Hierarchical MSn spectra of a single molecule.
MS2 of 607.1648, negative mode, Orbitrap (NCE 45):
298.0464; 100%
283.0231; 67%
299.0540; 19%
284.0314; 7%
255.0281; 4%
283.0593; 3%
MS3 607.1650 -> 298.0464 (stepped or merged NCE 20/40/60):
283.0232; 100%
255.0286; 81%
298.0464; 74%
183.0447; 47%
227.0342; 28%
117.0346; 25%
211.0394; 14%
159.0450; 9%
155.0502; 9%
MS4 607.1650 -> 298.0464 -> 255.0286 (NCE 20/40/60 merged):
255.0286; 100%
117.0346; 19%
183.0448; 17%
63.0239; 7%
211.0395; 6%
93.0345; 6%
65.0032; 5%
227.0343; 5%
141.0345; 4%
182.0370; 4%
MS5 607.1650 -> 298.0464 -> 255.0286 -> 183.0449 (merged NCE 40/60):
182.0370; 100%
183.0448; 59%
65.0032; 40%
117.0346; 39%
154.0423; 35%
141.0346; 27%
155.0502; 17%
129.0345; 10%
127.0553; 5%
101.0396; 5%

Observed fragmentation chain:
C28H31O15- -(C12H21O9)-> C16H10O6- -(C2H3O)-> C14H7O5-
Adduct	[M-H]-
Formula	C28H32O15
Np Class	Shikimates and Phenylpropanoids > Flavonoids > Flavonols
Smiles	COc1ccc(-c2oc3cc(OC4OC(C)C(O)C(O)C4O)cc(O)c3c(=O)c2OC2OC(CO)C(O)C(O)C2O)cc1
Reported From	Asplenium bulbiferum
